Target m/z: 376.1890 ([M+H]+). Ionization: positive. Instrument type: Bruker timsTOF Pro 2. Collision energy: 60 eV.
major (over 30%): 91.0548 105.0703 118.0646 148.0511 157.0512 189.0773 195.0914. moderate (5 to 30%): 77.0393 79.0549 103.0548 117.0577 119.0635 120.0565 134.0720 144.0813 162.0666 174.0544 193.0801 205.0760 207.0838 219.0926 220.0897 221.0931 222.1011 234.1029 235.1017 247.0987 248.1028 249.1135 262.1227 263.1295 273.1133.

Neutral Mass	375.1808
Formula	C20H21N7O
Smiles	Cn1cc(-c2nn(C)cc2C(=O)NCc2cccc(Cn3cccn3)c2)cn1
Name	1,1'-dimethyl-N-({3-[(1H-pyrazol-1-yl)methyl]phenyl}methyl)-1H,1'H-[3,4'-bipyrazole]-4-carboxamide
